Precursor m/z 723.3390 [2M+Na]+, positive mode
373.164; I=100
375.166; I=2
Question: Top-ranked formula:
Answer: C20H22N4O2
Question: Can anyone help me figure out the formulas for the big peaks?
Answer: 373.164 C20H22N4NaO2+
Question: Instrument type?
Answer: Bruker timsTOF Pro 2
Question: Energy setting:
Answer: stepped 20/40/60 eV
Question: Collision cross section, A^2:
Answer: 281.9
